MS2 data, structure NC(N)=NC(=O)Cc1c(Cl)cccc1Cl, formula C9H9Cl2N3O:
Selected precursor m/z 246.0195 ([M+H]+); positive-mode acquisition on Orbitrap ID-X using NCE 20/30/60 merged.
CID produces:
│ Product m/z │ Abundance │ Ion │
│ 43.0290 │ 0.131 │ CH3N2+ │
│ 60.0556 │ 1.000 │ CH6N3+ │
│ 61.0396 │ 0.028 │  │
│ 158.9765 │ 0.411 │ C7H5Cl2+ │
│ 203.9984 │ 0.038 │  │
│ 246.0204 │ 0.193 │ C9H10Cl2N3O+ │
